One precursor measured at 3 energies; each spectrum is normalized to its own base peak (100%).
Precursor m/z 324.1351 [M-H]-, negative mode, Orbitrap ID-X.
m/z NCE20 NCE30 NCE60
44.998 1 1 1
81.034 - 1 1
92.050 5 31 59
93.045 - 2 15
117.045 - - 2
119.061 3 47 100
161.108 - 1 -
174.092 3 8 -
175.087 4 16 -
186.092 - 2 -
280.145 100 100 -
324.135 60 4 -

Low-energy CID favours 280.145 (C17H18N3O-), whereas high-energy CID favours 119.061 (C7H7N2-).
fragments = 280.145 C17H18N3O-, 175.087 C10H11N2O-, 119.061 C7H7N2-, 93.045 C5H5N2-, 92.050 C6H6N-
formula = C18H19N3O3
smiles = O=C(O)c1cccc(N2CCCC(C(=O)Nc3ccccc3)C2)n1
name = 6-[3-(phenylcarbamoyl)piperidin-1-yl]pyridine-2-carboxylic acid
